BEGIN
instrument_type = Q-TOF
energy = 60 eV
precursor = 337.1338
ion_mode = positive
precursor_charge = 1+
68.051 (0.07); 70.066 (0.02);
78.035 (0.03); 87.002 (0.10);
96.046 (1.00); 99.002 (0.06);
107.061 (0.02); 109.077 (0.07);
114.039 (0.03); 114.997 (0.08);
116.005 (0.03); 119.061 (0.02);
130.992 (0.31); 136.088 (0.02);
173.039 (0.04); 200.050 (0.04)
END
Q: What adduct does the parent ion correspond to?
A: [M+H]+
Q: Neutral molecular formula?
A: C15H20N4O3S
Q: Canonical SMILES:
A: CC(C)n1cnc(S(=O)(=O)N2CCC(Oc3cccnc3)C2)c1
Q: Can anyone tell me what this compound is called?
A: 3-[(1-{[1-(propan-2-yl)-1H-imidazol-4-yl]sulfonyl}pyrrolidin-3-yl)oxy]pyridine
